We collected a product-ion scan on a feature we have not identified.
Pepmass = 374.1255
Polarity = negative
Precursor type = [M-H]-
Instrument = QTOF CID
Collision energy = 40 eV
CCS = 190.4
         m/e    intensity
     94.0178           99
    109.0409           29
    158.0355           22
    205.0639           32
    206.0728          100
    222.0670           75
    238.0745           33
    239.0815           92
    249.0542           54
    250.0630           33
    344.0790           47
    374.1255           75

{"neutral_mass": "375.1331", "fragments": "344.0790 C18H10N5O3-; 222.0670 C13H8N3O-; 206.0728 C13H8N3-", "formula": "C20H17N5O3", "groups": "amide; methoxy; benzene ring; imidazole; pyrimidine", "smiles": "COc1cc(C(=O)Nc2nc3ccccc3n2-c2ccccc2OC)ncn1"}
